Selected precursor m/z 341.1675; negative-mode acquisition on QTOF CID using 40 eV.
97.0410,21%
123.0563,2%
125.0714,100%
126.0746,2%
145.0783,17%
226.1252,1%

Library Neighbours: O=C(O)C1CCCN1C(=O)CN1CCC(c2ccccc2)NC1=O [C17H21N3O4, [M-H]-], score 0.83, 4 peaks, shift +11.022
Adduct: [M-H]-
Candidate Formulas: C20H23FN2O2 (+1.2 ppm), C17H27ClF4 (+3.0 ppm), C12H22N8O4 (-4.7 ppm), C12H28ClFN6S (-6.1 ppm); 43 CHNOPSFCl formulas within 10 ppm
Formula: C20H23FN2O2
Rdbe: 10
Smiles: FC1CNC(C(=O)N(C)Cc2ccccc2OCc2ccccc2)C1
